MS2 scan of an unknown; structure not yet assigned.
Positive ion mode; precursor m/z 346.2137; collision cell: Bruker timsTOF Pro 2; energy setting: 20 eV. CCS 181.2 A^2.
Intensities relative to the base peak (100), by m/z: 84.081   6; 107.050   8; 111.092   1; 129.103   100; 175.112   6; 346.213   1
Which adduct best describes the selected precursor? [M+H]+
Molecular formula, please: C19H27N3O3
Which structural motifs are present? lactam, urea, benzene ring
Enter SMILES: CC1CCNC(=O)C1NC(=O)NCc1ccccc1OC1CCCC1
Name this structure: 1-{[2-(cyclopentyloxy)phenyl]methyl}-3-(4-methyl-2-oxopiperidin-3-yl)urea
